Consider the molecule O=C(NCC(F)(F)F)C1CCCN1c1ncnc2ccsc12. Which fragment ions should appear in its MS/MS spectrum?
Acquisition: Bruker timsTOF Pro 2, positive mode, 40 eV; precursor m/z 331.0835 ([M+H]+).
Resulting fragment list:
#1 136.0096: 7
#2 150.0253: 24
#3 175.0333: 8
#4 176.0284: 14
#5 177.0363: 100
#6 204.0595: 16
#7 205.0673: 53
#8 331.0839: 62
Ion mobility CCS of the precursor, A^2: 166.0
